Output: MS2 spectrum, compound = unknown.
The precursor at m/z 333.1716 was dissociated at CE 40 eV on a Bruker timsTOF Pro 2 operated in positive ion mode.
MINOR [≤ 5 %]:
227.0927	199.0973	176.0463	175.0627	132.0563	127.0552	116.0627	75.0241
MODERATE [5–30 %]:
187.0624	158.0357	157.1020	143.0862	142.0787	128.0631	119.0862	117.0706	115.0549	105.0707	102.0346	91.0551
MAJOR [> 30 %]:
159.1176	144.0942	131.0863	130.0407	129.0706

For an [M+H]+ ion, the uncharged species has mass 333.1716 - 1.0073 = 332.1643 Da.
Within 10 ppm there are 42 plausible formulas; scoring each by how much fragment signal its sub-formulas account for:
C17H21FN4O2 -1.6 ppm, 99%
C20H20N4O +1.8 ppm, 99%
C15H20F4N4 +5.8 ppm, 83%
C13H17FN10 +6.5 ppm, 90%
C17H24N4OS -8.3 ppm, 99%
Tie-break: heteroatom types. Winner C20H20N4O (+1.8 ppm, RDBE 13); runner-up C17H21FN4O2 needs more element kinds.
Interpretation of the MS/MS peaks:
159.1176 C12H15+, loss of C8H6N4O
158.0357 C8H4N3O+, loss of C12H17N
144.0942 C11H12+, loss of C9H9N4O
131.0863 C10H11+, loss of C10H10N4O
130.0407 C7H4N3+, loss of C13H17NO
129.0706 C10H9+, loss of C10H12N4O
119.0862 C9H11+, loss of C11H10N4O
117.0706 C9H9+, loss of C11H12N4O
105.0707 C8H9+, loss of C12H12N4O
Annotation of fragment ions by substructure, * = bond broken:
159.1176 *CCCC(*)c1cccc(C)c1C
158.0357 *C(=O)c1nnc2ccccc2n1
144.0942 *CCC(*)c1cccc(C)c1C
131.0863 *CC(*)c1cccc(C)c1C
Everything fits Cc1cccc(C2CCCN2C(=O)c2nnc3ccccc3n2)c1C, a C20H20N4O molecule.
